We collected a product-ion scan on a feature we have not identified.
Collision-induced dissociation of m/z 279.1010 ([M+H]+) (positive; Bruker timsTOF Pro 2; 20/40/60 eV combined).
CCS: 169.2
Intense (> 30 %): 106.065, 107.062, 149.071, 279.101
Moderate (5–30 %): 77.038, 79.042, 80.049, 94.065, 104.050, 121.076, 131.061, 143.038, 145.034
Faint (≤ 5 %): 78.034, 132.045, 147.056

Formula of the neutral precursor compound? C13H15ClN4O. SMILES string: Cc1nn(CC(=O)NCc2ccncc2)c(C)c1Cl.
